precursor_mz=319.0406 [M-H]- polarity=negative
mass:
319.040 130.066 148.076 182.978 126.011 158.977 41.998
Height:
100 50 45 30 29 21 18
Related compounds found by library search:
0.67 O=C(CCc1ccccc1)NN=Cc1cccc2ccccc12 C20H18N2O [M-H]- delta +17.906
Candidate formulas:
C17H11F3OS (-1.2 ppm), C16H14Cl2N2O (-1.4 ppm), C9H15F2O8P (+1.9 ppm), C9H13ClF4N4S (-2.1 ppm), C17H9ClN4O (+4.3 ppm); 47 CHNOPSFCl formulas within 5 ppm
Anyone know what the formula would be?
C16H14Cl2N2O
For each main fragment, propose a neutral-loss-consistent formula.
148.076 C9H10NO-; 130.066 C9H8N-; 41.998 CNO-
Structure, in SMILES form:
c1ccc(CCC(=O)NN=Cc2cccc(Cl)c2Cl)cc1
Which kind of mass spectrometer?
Orbitrap ID-X
Energy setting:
NCE 30%
